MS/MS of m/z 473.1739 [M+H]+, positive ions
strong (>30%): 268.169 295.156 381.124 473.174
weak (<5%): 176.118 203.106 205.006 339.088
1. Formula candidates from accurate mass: C27H25ClN4O2 (0.0 ppm), C19H29ClN6O4S (+1.4 ppm), C25H21FN6O3 (+1.5 ppm); 155 CHNOPSFCl formulas within 5 ppm
2. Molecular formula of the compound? C27H25ClN4O2
3. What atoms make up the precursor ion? C27H26ClN4O2+
4. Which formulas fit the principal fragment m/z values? 381.124 C21H20ClN3O2+, 295.156 C17H19N4O+, 205.006 C11H6ClO2+, 176.118 C10H14N3+
5. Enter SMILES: c1cc(-c2ccc(Cl)cc2)oc1C(=O)N(Cc1ccccn1)c1ccc(N2CCNCC2)cc1
6. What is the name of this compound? MK2-IN-1
7. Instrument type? Orbitrap ID-X
8. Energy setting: 20% (normalized)
